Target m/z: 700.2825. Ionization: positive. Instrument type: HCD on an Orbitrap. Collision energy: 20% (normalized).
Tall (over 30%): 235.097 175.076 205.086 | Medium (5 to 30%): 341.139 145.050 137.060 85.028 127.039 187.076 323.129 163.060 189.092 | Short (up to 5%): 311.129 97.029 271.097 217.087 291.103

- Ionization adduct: [M+NH4]+
- Calculate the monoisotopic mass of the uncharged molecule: 682.2473
- Which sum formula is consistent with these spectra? C32H42O16
- Chemical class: Lignans, neolignans and related compounds > Lignan glycosides
- Biosynthesis-based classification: Shikimates and Phenylpropanoids > Lignans > Furofuranoid lignans
- Proposed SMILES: COc1cc(C2OCC3C(c4ccc(OC5OC(CO)C(O)C(O)C5O)c(OC)c4)OCC23)ccc1OC1OC(CO)C(O)C(O)C1O
- Identified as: Pinoresinol diglucoside
- It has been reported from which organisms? Eucommia ulmoides, Sedum sarmentosum and 1 more
